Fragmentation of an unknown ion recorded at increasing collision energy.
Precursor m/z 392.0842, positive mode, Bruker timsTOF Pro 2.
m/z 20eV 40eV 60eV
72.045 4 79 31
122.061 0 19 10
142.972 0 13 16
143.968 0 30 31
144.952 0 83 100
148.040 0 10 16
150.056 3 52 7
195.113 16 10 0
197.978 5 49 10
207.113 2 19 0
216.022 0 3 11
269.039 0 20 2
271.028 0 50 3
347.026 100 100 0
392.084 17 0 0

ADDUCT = [M+H]+
FRAGMENTS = 347.026 C16H12ClN2O3S+, 207.113 C11H15N2O2+, 197.978 C8H5ClNOS+, 195.113 C10H15N2O2+, 150.056 C8H8NO2+, 148.040 C8H6NO2+, 122.061 C7H8NO+, 72.045 C3H6NO+
FORMULA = C18H18ClN3O3S
SMILES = c1(-c2oncc2CNc2cc(C(=O)N(C)C)ccc2OC)ccc(Cl)s1
